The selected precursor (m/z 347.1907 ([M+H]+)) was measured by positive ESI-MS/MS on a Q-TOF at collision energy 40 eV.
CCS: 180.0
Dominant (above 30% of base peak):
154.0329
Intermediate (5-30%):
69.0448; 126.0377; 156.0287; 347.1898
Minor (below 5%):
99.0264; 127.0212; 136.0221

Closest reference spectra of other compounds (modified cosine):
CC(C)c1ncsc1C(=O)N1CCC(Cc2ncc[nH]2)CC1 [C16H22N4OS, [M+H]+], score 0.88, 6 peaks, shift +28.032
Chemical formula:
C18H26N4OS
Looking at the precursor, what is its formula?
C18H27N4OS+
Double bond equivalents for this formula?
8
Structure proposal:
CC(C)c1ncsc1C(=O)N1CCC(CCCn2ccnc2)CC1
